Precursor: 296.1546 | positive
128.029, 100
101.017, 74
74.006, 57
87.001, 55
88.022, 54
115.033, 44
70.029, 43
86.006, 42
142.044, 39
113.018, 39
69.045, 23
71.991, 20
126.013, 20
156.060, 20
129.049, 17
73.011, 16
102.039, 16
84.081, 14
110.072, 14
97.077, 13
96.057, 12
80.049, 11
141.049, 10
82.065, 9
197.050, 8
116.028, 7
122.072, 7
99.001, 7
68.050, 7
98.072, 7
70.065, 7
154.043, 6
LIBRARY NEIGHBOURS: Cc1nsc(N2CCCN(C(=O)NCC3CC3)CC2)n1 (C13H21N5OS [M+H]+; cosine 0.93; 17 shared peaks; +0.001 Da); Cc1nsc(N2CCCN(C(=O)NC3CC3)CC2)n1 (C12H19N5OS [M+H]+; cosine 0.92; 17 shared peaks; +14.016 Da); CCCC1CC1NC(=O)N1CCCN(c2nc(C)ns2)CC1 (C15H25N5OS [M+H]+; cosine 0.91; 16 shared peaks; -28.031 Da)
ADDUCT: [M+H]+
FORMULA: C13H21N5OS
FRAGMENTS: 142.044 C5H8N3S+, 128.029 C4H6N3S+, 126.013 C4H4N3S+, 113.018 C4H5N2S+, 101.017 C3H5N2S+, 87.001 C2H3N2S+, 70.029 C3H4NO+, 69.045 C3H5N2+
NAME: 4-(3-methyl-1,2,4-thiadiazol-5-yl)-N-(2-methylcyclopropyl)-1,4-diazepane-1-carboxamide
SMILES: Cc1nsc(N2CCCN(C(=O)NC3CC3C)CC2)n1
INSTRUMENT: Bruker timsTOF Pro 2
COLLISION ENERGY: 60 eV
CCS: 161.4
